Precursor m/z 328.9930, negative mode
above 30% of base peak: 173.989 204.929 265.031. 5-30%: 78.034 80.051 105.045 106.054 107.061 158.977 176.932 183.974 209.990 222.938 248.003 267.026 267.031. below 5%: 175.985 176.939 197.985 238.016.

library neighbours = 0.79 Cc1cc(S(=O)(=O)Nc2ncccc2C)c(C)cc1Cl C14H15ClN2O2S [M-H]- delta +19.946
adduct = [M-H]-
formula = C13H12Cl2N2O2S
smiles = Cc1cc(Cl)c(Cl)cc1S(=O)(=O)Nc1ncccc1C
instrument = Bruker timsTOF Pro 2
collision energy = 40 eV
ccs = 167.5
